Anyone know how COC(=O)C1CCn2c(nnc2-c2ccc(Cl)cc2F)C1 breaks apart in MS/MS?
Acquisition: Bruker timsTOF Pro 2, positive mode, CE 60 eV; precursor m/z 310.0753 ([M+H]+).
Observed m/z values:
250.055 331 C12H10ClFN3+
248.040 143 C12H8ClFN3+
238.018 28 C10H6ClFN3O+
235.032 112
224.040 57 C10H8ClFN3+
211.031 188
210.024 41 C9H6ClFN3+
171.013 61
170.006 30
164.002 139
156.002 999
155.007 50
154.995 28
136.044 42
135.996 194
123.995 68
100.018 65
95.061 72
80.050 33
78.034 204
